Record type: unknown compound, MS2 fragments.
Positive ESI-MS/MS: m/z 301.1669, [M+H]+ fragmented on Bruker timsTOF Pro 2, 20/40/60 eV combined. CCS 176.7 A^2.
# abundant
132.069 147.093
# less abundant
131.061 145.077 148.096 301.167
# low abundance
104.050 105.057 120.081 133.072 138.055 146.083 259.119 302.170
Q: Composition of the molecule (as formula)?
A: C16H20N4O2
Q: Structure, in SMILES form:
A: Cc1ccnc(C(NC(=O)c2cc(C(C)C)on2)C2CC2)n1
